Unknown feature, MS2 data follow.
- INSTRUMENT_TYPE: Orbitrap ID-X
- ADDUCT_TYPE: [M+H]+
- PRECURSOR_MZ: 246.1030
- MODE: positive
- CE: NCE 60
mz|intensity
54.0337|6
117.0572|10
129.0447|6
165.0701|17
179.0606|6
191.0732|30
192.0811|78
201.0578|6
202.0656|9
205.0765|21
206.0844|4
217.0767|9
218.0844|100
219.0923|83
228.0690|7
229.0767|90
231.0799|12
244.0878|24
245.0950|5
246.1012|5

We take [M+H]+, so the intact neutral weighs 246.1030 - 1.0073 = 245.0957 Da.
Mass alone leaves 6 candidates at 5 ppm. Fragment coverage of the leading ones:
C16H11N3 +1.7 ppm, 100%
C6H9F2N9 +3.4 ppm, 100%
C8H15N5O2S +4.4 ppm, 99%
Rather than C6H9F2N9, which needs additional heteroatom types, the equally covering C16H11N3 is selected (+1.7 ppm, RDBE 13).
Reading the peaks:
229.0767 C16H9N2+, loss of ammonia (H3N)
228.0690 C16H8N2+, loss of H4N
219.0923 C15H11N2+, loss of hydrogen cyanide (CHN)
218.0844 C15H10N2+, loss of CH2N
217.0767 C15H9N2+, loss of CH3N
202.0656 C15H8N+, loss of CH4N2
117.0572 C8H7N+, loss of C8H5N2
Pieces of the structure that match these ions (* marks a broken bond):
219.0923 *C(=Cc1cccnc1)c1c[nH]c2ccccc12
218.0844 *C(=Cc1cccnc1)c1c[nH]c2ccccc12
217.0767 *C(=Cc1cccnc1)c1c[nH]c2ccccc12
117.0572 *c1c[nH]c2ccccc12
What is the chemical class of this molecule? Indoles and derivatives / Indoles
Confirmed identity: Paprotrain, C16H11N3, N#CC(=Cc1cccnc1)c1c[nH]c2ccccc12
